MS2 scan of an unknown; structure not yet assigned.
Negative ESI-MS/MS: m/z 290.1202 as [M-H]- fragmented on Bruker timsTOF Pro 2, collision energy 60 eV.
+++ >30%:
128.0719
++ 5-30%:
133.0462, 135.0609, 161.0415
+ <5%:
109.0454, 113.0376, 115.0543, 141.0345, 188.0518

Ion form [M-H]-; neutral M computed as 290.1202 + 1.0073 = 291.1275.
Neutral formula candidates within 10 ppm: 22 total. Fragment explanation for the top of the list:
C9H18FN7OS -1.0 ppm, 99%
C16H18FNO3 +1.4 ppm, 99%
C9H15F2N7O2 +6.7 ppm, 99%
Spectrum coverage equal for C16H18FNO3 and C9H15F2N7O2. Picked C16H18FNO3, +1.4 ppm, RDBE 8.
Assign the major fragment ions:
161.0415 C10H6FO-, loss of C6H11NO2
141.0345 C10H5O-, loss of C6H12FNO2
135.0609 C9H8F-, loss of C7H9NO3
133.0462 C9H6F-, loss of C7H11NO3
128.0719 C6H10NO2-, loss of C10H7FO
115.0543 C9H7-, loss of C7H10FNO3
Which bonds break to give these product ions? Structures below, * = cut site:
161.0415 *C(=O)CC=Cc1cccc(F)c1
141.0345 *C(=O)CC=Cc1cccc(*)c1
135.0609 *CC=Cc1cccc(F)c1
133.0462 *CC=Cc1cccc(F)c1
Hence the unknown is C(=Cc1cccc(F)c1)CC(=O)N1CCC(C(=O)O)CC1, corresponding to C16H18FNO3.
